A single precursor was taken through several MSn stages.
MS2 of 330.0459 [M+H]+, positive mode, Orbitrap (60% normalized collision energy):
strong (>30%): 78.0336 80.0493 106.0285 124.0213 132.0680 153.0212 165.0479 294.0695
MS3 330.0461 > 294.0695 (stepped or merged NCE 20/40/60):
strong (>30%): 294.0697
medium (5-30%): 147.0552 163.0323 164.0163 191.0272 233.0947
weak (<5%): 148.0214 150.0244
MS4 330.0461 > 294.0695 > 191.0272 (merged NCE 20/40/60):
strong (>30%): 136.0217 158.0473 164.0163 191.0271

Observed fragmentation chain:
C16H13ClN3OS+ -(ClH)-> C16H12N3OS+ -(C7H5N)-> C9H7N2OS+
- Provide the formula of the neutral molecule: C16H12ClN3OS
- Inferred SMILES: Cc1nc(Nc2ccc(Cl)cc2)sc1C(=O)c1ccncc1
